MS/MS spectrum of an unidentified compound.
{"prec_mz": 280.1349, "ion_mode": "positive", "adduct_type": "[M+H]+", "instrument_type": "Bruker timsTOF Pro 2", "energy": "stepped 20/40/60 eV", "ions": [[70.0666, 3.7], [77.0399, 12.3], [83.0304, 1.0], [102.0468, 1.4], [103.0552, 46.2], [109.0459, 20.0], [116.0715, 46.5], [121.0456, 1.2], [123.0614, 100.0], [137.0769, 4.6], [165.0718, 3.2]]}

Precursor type [M+H]+; M(neutral) = 280.1349 - 1.0073 = 279.1276 Da.
Tolerance 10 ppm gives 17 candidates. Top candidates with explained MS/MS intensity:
C15H18FNO3 +2.0 ppm, 100%
C13H20F3NS +2.8 ppm, 59%
C9H19FN5O2P +5.7 ppm, 80%
C13H15F2N5 -6.9 ppm, 79%
C8H15F2N7O2 +7.5 ppm, 80%
Given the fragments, C15H18FNO3 is the most plausible formula (+2.0 ppm; RDBE 7).
What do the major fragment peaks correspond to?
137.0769 C9H10F+, loss of C6H9NO3
123.0614 C8H8F+, loss of C7H11NO3
116.0715 C5H10NO2+, loss of C10H9FO
109.0459 C7H6F+, loss of C8H13NO3; fluorobenzyl
70.0666 C4H8N+, loss of C11H11FO3
Substructures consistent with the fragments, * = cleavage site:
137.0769 *CC(C)c1ccccc1F
123.0614 *C(C)c1ccccc1F
116.0715 *N(CC(=O)O)C1CC1
109.0459 *C(*)c1ccccc1F
The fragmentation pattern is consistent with CC(CC(=O)N(CC(=O)O)C1CC1)c1ccccc1F, formula C15H18FNO3.
